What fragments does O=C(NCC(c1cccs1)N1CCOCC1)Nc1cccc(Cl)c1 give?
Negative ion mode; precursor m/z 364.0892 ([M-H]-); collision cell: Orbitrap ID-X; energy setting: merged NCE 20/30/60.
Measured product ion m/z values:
41.9980 0.340 CNO-
126.0109 1.000
169.0165 0.123
364.0879 0.033 C17H19ClN3O2S-
